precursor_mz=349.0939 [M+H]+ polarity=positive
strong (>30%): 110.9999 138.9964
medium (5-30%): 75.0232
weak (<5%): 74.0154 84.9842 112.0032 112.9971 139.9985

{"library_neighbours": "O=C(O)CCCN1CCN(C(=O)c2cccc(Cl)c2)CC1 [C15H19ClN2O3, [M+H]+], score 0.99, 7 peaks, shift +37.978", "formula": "C15H16ClF3N2O2", "fragments": "75.0232 C6H3+; 74.0154 C6H2+", "smiles": "O=C(CC(F)(F)F)N1CCCN(C(=O)c2cccc(Cl)c2)CC1", "instrument": "Bruker timsTOF Pro 2", "collision_energy": "60 eV", "ccs": "168.9"}
